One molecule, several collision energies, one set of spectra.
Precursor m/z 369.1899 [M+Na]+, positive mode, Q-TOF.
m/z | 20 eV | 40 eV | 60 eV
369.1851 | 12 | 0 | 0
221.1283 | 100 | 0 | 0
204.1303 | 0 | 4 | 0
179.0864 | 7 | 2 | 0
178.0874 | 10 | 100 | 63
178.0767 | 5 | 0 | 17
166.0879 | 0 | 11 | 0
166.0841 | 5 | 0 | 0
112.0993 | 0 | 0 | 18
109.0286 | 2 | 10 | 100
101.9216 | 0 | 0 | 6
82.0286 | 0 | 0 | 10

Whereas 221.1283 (C12H17N2O2+) is the most intense fragment under gentle conditions, 109.0286 (C6H5O2+) prevails under harsh ones.
{"fragments": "221.1283 C12H17N2O2+, 178.0874 C10H12NO2+, 166.0879 C9H12NO2+, 112.0993 C6H12N2+, 109.0286 C6H5O2+", "formula": "C18H26N4O3", "smiles": "C1CN(Cc2noc(C(C)(C)C)n2)CCCN1C(=O)c1occc1C", "name": "1-[(5-tert-butyl-1,2,4-oxadiazol-3-yl)methyl]-4-(3-methylfuran-2-carbonyl)-1,4-diazepane"}
